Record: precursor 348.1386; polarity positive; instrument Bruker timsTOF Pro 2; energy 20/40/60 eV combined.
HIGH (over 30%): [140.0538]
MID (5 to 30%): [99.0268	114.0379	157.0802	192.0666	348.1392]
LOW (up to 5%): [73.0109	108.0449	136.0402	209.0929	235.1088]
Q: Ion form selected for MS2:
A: [M+H]+
Q: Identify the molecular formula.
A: C17H21N3O3S
Q: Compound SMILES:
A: CCC(=O)Nc1ccc(O)c(C(=O)NC(C)c2sc(C)nc2C)c1
Q: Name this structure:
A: N-[1-(2,4-dimethyl-1,3-thiazol-5-yl)ethyl]-2-hydroxy-5-propanamidobenzamide
